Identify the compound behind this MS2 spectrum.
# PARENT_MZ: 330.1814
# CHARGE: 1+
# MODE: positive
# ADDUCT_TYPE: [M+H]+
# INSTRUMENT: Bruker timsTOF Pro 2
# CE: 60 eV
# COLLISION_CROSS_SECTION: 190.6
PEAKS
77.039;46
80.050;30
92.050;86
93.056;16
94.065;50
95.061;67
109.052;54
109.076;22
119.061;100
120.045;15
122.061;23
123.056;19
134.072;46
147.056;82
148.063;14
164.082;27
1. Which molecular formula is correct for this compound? C18H23N3O3
2. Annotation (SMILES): CC(C)(C)CC(=O)Nc1ccc(OCc2noc(C3CC3)n2)cc1
